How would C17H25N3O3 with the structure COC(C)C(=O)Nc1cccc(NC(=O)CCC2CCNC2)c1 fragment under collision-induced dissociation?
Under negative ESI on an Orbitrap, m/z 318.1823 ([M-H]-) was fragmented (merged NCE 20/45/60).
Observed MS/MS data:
ABUNDANT:
318.1824 [C17H24N3O3-]
LESS ABUNDANT:
107.0610 [C6H7N2-], 119.0609 [C7H7N2-], 161.0714 [C9H9N2O-], 193.0976 [C10H13N2O2-], 286.1556 [C16H20N3O2-]
LOW ABUNDANCE:
133.0402 [C7H5N2O-], 232.1448 [C13H18N3O-]
